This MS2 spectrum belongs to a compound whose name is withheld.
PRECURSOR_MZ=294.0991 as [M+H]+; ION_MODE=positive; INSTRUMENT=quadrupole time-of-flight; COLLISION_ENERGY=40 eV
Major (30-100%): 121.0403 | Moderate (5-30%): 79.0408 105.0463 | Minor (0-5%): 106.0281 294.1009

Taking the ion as [M+H]+, the neutral mass is 294.0991 - 1.0073 = 293.0918 Da.
Mass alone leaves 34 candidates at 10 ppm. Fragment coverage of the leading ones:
C10H14F3N5S -1.3 ppm, 100%
C15H11N5O2 +1.9 ppm, 100%
C12H12FN5O3 -2.0 ppm, 100%
C13H16N3O3P -3.8 ppm, 100%
C10H12ClN9 +4.8 ppm, 100%
Coverage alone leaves C15H11N5O2 and C10H12ClN9 tied. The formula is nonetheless C15H11N5O2 (+1.9 ppm, RDBE 13).
Sub-formulas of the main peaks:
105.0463 C6H5N2+, loss of C9H7N3O2
79.0408 C5H5N+, loss of C10H7N4O2
Suggested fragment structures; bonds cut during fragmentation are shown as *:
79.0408 *c1ccncc1
So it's Cc1cc(-c2nc(-c3ccncc3)no2)c2c(C)noc2n1, which fits C15H11N5O2.
